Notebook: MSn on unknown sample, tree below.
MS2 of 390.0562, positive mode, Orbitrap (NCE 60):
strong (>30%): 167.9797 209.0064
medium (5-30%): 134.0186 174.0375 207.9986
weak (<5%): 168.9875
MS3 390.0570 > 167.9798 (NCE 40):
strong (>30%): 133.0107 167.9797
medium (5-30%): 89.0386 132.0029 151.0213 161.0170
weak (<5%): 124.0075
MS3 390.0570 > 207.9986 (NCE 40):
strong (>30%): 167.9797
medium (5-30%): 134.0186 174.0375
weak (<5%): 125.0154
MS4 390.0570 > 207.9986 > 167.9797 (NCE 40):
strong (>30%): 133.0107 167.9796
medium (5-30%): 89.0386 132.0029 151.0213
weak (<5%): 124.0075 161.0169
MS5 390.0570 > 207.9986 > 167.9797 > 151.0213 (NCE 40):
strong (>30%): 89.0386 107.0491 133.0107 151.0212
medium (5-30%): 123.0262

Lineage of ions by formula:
C19H17ClNO4S+ -(C9H10O4)-> C10H7ClNS+ -(C2H2N)-> C8H5ClS+
Question: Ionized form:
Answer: [M+H]+
Question: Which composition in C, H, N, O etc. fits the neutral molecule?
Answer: C19H16ClNO4S
Question: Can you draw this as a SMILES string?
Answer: Cc1cc(OCc2nc(-c3ccccc3Cl)cs2)ccc1OCC(=O)O
